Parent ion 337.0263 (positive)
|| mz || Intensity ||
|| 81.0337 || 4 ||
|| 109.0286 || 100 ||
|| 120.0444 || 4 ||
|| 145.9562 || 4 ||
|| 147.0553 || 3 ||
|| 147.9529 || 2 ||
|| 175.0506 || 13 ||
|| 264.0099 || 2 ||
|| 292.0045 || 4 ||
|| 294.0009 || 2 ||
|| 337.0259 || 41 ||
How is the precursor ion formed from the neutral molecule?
[M+H]+
What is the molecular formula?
C14H10Cl2N4O2
Unsaturation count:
11
Record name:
N-[1-(3,5-dichloropyridin-2-yl)-1H-pyrazol-4-yl]-3-methylfuran-2-carboxamide
Structure, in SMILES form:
Cc1ccoc1C(=O)Nc1cnn(-c2ncc(Cl)cc2Cl)c1
Which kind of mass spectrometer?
Bruker timsTOF Pro 2
Energy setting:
stepped 20/40/60 eV
Collision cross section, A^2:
175.3
